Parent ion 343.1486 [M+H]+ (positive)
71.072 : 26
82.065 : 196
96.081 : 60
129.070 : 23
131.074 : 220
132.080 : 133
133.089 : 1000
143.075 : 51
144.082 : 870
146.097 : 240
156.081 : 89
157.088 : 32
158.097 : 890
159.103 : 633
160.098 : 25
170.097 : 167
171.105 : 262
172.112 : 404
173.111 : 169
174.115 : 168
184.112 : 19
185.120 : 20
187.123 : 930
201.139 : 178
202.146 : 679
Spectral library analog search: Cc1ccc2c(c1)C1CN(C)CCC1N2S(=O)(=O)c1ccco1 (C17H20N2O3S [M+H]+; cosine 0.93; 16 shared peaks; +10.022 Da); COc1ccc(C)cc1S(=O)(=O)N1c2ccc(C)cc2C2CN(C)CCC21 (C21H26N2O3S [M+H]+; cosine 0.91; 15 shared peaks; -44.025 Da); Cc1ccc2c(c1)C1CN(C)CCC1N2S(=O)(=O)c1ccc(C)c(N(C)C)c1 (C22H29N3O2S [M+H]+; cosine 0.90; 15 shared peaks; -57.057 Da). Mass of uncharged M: 342.1402. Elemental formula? C19H22N2O2S. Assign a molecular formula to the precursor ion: C19H23N2O2S+. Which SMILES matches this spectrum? C12CCN(C)CC1c1cc(C)ccc1N2S(=O)(=O)c1ccccc1. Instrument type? Bruker timsTOF Pro 2. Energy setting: 40 eV. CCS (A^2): 178.1.
